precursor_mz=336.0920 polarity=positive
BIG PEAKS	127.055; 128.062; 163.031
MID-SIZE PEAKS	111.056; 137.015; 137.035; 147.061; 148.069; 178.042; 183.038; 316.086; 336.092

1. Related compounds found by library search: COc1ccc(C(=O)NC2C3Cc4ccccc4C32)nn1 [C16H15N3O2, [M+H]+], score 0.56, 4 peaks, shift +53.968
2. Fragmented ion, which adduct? [M+H]+
3. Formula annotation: C16H15ClFN3O2
4. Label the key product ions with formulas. 316.086 C16H15ClN3O2+, 183.038 C10H9ClF+, 178.042 C10H9ClN+, 163.031 C10H8Cl+, 148.069 C10H9F+, 147.061 C10H8F+, 137.015 C8H6Cl+, 127.055 C10H7+
5. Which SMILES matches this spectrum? Cn1nc(C(=O)N2CCC(F)(c3cccc(Cl)c3)C2)ccc1=O
6. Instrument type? Bruker timsTOF Pro 2
7. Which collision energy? 40 eV
8. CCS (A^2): 187.1
